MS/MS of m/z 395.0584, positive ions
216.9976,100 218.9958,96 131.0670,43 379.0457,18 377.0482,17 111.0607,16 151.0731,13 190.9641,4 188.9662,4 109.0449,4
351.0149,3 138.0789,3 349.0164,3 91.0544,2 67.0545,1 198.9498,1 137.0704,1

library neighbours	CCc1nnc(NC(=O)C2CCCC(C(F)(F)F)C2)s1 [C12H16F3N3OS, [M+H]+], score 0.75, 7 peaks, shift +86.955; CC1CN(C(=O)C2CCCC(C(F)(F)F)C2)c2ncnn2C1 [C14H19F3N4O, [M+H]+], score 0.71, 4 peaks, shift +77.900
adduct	[M+H]+
neutral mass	394.0504
formula	C15H18BrF3N2O2
neutral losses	H2O (water) to 377.0482
smiles	C1CCC(C(F)(F)F)C(C(=O)Nc2cn(CC)cc(Br)c2=O)C1
instrument	Bruker timsTOF Pro 2
collision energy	40 eV
ccs	179.6
